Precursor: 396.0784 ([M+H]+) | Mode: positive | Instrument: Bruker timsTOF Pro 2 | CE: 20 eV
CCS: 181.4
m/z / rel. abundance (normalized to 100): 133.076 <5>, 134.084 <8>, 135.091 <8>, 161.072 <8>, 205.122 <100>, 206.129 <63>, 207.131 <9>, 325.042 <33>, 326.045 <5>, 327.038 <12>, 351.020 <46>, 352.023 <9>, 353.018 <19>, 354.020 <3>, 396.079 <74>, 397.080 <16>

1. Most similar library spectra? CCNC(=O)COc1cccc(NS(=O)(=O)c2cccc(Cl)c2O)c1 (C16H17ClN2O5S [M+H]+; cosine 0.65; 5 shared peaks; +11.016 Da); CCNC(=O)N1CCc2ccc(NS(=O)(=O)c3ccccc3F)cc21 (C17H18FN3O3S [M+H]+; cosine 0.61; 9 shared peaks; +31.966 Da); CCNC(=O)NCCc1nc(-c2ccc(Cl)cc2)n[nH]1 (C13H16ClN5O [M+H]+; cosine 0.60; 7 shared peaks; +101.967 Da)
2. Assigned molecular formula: C17H18ClN3O4S
3. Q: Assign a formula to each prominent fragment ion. 351.020 C15H12ClN2O4S+, 325.042 C14H14ClN2O3S+, 206.129 C11H16N3O+
4. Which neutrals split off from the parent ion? C2H7N (dimethylamine or ethylamine) to 351.020
5. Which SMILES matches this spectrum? CCNC(=O)N1CCc2ccc(NS(=O)(=O)c3cccc(Cl)c3O)cc21
6. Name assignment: 6-(3-chloro-2-hydroxybenzenesulfonamido)-N-ethyl-2,3-dihydro-1H-indole-1-carboxamide
